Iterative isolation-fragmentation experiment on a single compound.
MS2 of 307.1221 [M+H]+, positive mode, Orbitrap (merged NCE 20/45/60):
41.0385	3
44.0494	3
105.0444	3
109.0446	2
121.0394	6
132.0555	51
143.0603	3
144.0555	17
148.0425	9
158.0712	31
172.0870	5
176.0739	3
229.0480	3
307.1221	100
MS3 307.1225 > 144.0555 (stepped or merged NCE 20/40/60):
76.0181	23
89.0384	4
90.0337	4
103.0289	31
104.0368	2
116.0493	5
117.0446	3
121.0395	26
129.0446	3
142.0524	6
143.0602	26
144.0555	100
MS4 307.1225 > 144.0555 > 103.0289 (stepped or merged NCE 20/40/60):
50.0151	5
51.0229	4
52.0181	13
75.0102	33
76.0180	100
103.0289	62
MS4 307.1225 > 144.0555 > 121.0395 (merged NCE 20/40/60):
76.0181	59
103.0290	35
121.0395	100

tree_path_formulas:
C14H19N4O2S+ -(C6H13NO2S)-> C8H6N3+ -(C2H3N)-> C6H3N2+
1. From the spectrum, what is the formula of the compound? C14H18N4O2S
2. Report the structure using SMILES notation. CN(CC1CN(c2cccc(C#N)n2)C1)S(=O)(=O)C1CC1
